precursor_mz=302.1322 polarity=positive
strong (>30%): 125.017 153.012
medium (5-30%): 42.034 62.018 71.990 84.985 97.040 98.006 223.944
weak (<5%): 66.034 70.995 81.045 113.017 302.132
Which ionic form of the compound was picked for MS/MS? [M+H]+. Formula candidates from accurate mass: C10H18F3N3O4 (-0.1 ppm), C16H19N3OS (+0.1 ppm), C13H20FN3O2S (-3.7 ppm), C13H17F2N3O3 (+3.7 ppm), C11H19F4N3S (+4.5 ppm); 13 CHNOPSFCl formulas within 5 ppm. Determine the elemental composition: C16H19N3OS. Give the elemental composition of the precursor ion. C16H20N3OS+. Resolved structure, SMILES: CCC(C)c1ccc(NC(=O)CSc2ncccn2)cc1. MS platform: Orbitrap ID-X, MSn scans merged into one pseudo-MS2. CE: stepped or merged NCE 15/20/40/60.
